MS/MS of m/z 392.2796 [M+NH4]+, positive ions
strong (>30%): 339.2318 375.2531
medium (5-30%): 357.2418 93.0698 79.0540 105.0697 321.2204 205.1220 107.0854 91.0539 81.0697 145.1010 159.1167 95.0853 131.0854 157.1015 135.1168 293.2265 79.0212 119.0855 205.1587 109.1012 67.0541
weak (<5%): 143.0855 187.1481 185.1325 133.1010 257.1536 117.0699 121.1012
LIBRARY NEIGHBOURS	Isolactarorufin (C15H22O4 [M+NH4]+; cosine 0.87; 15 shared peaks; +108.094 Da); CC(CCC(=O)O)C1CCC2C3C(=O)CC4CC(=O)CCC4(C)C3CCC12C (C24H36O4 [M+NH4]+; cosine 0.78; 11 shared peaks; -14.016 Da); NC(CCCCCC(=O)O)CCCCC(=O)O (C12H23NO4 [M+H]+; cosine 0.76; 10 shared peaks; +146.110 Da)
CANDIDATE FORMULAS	C23H34O4 (+0.2 ppm), C14H28F2N10 (-2.3 ppm), C17H35N4O3P (+2.9 ppm); 14 CHNOPSFCl formulas within 5 ppm
FORMULA	C23H34O4
FRAGMENTS	375.2531 C23H35O4+; 357.2418 C23H33O3+; 339.2318 C23H31O2+; 93.0698 C7H9+; 79.0540 C6H7+
SMILES	CC12CCC(O)CC1CCC1C2CCC2(C)C(C3=CC(=O)OC3)CCC12O
NAME	Uzarigenin
REPORTED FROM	Asclepias curassavica, Calotropis procera, Nerium oleander, Digitalis lanata, among others
INSTRUMENT	Orbitrap ID-X, MSn scans merged into one pseudo-MS2
COLLISION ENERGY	stepped or merged NCE 15/20/40/60
